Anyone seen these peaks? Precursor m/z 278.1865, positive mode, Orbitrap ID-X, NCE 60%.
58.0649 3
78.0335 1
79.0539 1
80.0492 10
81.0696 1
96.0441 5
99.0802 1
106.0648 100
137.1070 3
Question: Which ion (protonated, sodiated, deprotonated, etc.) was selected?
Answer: [M+H]+
Question: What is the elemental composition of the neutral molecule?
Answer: C15H23N3O2
Question: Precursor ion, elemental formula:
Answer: C15H24N3O2+
Question: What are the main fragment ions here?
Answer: 106.0648 C7H8N+, 96.0441 C5H6NO+, 80.0492 C5H6N+, 58.0649 C3H8N+
Question: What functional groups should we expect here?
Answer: urea; pyridine
Question: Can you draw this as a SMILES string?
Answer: CC(c1ccccn1)N(C)C(=O)NCC1CCOCC1
